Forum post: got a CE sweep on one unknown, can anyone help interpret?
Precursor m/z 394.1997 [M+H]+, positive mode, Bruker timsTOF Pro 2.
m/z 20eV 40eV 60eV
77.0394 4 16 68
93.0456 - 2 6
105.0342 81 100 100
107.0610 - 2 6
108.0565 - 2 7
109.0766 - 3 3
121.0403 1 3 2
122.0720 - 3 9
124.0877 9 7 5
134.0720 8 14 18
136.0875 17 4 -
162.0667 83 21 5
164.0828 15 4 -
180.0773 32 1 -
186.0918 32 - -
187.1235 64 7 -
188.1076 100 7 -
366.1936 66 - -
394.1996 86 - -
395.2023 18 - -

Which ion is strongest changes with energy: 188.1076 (C12H14NO+) at the low end, 105.0342 (C7H5O+) at the high end.
Q: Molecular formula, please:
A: C20H23N7O2
Q: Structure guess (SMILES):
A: Cc1c(C(=O)NC2CCN(C(=O)c3ccccc3)CC2)nnn1-c1ccn(C)n1
